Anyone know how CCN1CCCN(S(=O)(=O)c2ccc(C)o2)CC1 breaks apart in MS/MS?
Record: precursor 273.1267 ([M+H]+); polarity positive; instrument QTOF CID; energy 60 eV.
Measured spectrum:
68.050, 0.14
69.034, 0.06
70.065, 0.25
71.073, 0.28
72.081, 0.55
82.065, 0.57
84.081, 1.00
86.096, 0.45
96.081, 0.12
97.029, 0.21
97.077, 0.08
98.097, 0.18
99.093, 0.09
113.107, 0.28
127.124, 0.05
